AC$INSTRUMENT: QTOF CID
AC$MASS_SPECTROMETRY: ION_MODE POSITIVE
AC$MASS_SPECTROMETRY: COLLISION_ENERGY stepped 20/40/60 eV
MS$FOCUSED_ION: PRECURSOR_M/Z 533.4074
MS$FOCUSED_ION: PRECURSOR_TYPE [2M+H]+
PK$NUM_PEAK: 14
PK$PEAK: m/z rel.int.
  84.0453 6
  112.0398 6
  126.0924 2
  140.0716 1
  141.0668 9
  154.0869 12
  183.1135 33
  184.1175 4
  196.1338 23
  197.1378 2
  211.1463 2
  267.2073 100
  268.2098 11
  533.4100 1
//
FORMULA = C15H26N2O2
FRAGMENTS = 267.2073 C15H27N2O2+, 196.1338 C11H18NO2+, 183.1135 C9H15N2O2+, 154.0869 C8H12NO2+, 141.0668 C6H9N2O2+
SMILES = CC(C)N1CC(C(=O)N2CC(C)(C)C2(C)C)CC1=O
